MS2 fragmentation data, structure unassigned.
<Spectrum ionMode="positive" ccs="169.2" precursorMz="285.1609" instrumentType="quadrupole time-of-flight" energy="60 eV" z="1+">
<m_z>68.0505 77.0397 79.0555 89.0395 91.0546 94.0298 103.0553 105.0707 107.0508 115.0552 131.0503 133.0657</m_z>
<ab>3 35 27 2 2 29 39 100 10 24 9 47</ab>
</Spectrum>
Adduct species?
[M+H]+
Chemical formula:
C17H20N2O2
What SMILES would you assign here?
CC(C)n1cccc1C(=O)NC1CCc2c(O)cccc21
